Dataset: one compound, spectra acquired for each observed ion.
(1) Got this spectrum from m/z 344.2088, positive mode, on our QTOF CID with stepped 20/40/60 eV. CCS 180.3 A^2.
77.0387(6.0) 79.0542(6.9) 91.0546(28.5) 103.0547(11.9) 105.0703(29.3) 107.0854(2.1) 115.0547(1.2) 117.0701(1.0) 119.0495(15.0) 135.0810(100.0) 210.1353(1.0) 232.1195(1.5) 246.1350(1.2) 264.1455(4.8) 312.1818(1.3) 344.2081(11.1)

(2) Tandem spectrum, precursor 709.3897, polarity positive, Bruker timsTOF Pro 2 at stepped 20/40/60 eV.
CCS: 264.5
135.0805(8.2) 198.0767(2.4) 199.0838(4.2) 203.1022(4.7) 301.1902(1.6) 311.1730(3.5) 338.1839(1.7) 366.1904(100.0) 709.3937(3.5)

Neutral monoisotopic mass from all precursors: 343.2015 from 344.2088 as [M+H]+, 343.2002 from 709.3897 as [2M+Na]+.
Top-ranked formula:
C18H25N5O2
Assign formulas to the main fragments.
from the [M+H]+ precursor, 135.0810 C9H11O+; 119.0495 C8H7O+; 105.0703 C8H9+; 103.0547 C8H7+; 91.0546 C7H7+
Q: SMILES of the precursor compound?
COCc1ccc(Cn2nnnc2N2CCOCC3(CCC3)C2)cc1
